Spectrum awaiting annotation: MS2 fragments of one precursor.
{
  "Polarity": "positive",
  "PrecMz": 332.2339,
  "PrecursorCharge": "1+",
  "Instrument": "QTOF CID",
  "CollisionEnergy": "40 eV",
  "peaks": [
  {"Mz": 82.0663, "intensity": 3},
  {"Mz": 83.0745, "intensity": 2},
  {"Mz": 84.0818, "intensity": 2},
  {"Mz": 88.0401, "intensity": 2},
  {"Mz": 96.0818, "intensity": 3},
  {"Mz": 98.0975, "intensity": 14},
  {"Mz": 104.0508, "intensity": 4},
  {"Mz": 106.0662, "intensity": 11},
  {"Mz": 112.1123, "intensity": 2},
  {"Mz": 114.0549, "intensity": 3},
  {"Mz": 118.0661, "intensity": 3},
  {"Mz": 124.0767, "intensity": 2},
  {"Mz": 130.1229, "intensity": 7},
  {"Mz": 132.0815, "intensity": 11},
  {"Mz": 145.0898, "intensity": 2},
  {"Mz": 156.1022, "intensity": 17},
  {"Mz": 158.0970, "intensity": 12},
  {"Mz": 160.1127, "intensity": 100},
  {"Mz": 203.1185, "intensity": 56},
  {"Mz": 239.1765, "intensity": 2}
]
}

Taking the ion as [M+H]+, the neutral mass is 332.2339 - 1.0073 = 331.2266 Da.
With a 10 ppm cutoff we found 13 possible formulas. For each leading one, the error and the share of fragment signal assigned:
C19H29N3O2 +2.0 ppm, 99%
C17H34NO3P -3.0 ppm, 44%
C14H30ClN7 +4.5 ppm, 35%
The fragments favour C19H29N3O2 (+2.0 ppm; RDBE 7).
Fragment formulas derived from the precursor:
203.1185 C12H15N2O+, loss of C7H15NO
160.1127 C11H14N+, loss of C8H16N2O2
158.0970 C11H12N+, loss of C8H18N2O2
156.1022 C8H14NO2+, loss of C11H16N2
132.0815 C9H10N+, loss of C10H20N2O2
130.1229 C7H16NO+, loss of C12H14N2O
106.0662 C7H8N+, loss of C12H22N2O2
104.0508 C7H6N+, loss of C12H24N2O2
98.0975 C6H12N+, loss of C13H18N2O2
The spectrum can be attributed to 3-methoxy-4-methyl-N-(1-phenylpiperidin-4-yl)piperidine-1-carboxamide, C19H29N3O2, COC1CN(C(=O)NC2CCN(c3ccccc3)CC2)CCC1C.
